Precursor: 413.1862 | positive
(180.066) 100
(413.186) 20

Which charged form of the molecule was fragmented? [M+H]+. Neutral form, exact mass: 412.1780. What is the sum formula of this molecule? C18H28N4O5S. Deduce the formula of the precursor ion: C18H29N4O5S+. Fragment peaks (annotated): 180.066 C9H10NO3+. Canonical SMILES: C1CN(C(=O)COc2cn(C)c(C)cc2=O)CCN(S(=O)(=O)N2CCCC2)C1. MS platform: Orbitrap ID-X. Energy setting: 15% (normalized).
